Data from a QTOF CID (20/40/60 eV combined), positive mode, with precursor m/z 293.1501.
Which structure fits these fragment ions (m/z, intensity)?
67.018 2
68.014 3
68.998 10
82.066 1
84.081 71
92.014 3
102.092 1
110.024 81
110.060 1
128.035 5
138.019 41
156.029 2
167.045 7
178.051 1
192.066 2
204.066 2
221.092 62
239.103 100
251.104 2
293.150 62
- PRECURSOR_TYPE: [M+H]+
- Which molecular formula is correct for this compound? C15H20N2O4
- Inferred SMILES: O=C(c1cc(O)cc(O)n1)N1CCCC(OCC2CC2)C1
